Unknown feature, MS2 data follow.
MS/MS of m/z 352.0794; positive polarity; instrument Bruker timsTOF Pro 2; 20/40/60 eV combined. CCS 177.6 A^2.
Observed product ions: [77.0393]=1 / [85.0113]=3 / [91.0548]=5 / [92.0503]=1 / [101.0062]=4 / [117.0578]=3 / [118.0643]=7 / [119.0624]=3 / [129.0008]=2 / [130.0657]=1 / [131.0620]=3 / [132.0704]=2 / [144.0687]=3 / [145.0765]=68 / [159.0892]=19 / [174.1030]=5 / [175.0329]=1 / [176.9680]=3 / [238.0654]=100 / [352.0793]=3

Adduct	[M+H]+
Neutral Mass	351.0711
Formula	C15H17N3O3S2
Rdbe	9
Groups	methoxy, sulfonamide, benzene ring, thiophene, pyrazole
Smiles	COc1ccsc1S(=O)(=O)NCCc1nn(C)c2ccccc12
